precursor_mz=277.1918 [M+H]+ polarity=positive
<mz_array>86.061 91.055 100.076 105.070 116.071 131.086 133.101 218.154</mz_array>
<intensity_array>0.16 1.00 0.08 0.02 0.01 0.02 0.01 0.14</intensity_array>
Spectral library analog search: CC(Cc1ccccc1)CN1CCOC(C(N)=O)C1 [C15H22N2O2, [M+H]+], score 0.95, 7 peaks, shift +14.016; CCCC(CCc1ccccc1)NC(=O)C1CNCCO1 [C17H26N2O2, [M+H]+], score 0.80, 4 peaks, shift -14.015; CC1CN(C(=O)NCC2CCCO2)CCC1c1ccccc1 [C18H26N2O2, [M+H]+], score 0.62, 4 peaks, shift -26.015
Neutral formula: C16H24N2O2
Structure, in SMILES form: CNC(=O)C1CN(CCCCc2ccccc2)CCO1
Which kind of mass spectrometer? Bruker timsTOF Pro 2
Energy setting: 40 eV
CCS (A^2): 163.0
